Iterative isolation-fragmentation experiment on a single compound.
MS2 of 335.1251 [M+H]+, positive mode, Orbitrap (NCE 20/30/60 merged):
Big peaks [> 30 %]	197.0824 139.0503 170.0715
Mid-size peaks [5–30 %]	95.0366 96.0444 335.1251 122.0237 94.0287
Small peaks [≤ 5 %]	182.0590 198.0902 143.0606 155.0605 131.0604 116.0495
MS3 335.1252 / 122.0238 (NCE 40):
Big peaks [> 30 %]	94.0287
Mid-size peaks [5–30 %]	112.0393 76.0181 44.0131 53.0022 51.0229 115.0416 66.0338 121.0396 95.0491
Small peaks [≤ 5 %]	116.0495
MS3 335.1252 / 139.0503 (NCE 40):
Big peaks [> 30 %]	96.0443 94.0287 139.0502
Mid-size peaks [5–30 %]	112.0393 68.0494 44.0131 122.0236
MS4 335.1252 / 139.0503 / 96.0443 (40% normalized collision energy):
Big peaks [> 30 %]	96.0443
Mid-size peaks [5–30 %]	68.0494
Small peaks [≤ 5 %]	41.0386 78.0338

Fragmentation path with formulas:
C17H15N6O2+, minus C11H11N5 gives C6H4NO2+
C17H15N6O2+, minus C11H8N4 gives C6H7N2O2+, minus CHNO gives C5H6NO+
{"formula": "C17H14N6O2", "smiles": "Cn1nc(-c2ccccc2)c2c(NC(=O)c3cncc(O)c3)[nH]nc21"}
